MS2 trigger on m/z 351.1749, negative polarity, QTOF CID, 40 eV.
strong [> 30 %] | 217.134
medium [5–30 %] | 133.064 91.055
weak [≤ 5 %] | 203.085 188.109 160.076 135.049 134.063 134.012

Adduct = [M-H]-
Neutral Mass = 352.1821
Precursor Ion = C18H27N2O3S-
Fragments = 217.134 C13H17N2O-; 203.085 C8H15N2O2S-; 135.049 C5H11O2S-; 133.064 C9H9O-; 91.055 C7H7-
Formula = C18H28N2O3S
Rdbe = 6
Groups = amide; sulfonamide; benzene ring; piperidine
Smiles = Cc1ccccc1C(=O)NC1CCN(S(=O)(=O)CC(C)(C)C)CC1
